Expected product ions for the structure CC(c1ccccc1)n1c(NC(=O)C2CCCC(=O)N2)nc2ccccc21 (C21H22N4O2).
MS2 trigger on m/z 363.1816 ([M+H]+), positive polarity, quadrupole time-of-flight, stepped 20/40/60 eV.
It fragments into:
[
	105.0701		100 "C8H9+"
	259.1194		97 "C13H15N4O2+"
	134.0718		57 "C7H8N3+"
	363.1816		16 "C21H23N4O2+"
	214.0980		12 "C12H12N3O+"
	98.0602		11 "C5H8NO+"
	79.0542		11 "C6H7+"
	77.0387		10 "C6H5+"
	103.0544		9 "C8H7+"
	160.0876		5 "C9H10N3+"
]
Collision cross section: 181.6
